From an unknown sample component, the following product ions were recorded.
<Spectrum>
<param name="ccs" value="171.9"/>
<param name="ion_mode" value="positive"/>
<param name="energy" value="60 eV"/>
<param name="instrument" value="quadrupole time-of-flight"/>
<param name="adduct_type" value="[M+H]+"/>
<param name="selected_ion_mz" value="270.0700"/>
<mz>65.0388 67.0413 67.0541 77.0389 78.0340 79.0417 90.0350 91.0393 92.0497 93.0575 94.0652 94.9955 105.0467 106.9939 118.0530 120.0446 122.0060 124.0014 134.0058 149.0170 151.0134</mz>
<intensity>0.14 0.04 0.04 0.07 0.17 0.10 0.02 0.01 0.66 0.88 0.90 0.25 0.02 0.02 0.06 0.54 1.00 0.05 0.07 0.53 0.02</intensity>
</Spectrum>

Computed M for [M+H]+: 270.0700 - 1.0073 = 269.0627
Formula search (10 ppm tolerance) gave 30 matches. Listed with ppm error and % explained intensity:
C14H11N3OS +1.6 ppm, 97%
C11H12FN3O2S -2.6 ppm, 97%
C7H8FN9S +7.4 ppm, 87%
Coverage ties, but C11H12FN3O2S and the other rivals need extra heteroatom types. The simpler C14H11N3OS is right (+1.6 ppm; RDBE 11).
Fragment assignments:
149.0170 C7H5N2S+, loss of C7H7NO
120.0446 C7H6NO+, loss of C7H6N2S
94.0652 C6H8N+, loss of C8H4N2OS
93.0575 C6H7N+, loss of C8H5N2OS
92.0497 C6H6N+, loss of C8H6N2OS
Substructures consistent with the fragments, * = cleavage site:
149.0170 *Nc1ccc2sncc2c1
120.0446 *C(=O)Cc1ccncc1
94.0652 *Cc1ccncc1
93.0575 *Cc1ccncc1
With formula C14H11N3OS, the structure that explains the spectrum is O=C(Cc1ccncc1)Nc1ccc2sncc2c1.
Isomers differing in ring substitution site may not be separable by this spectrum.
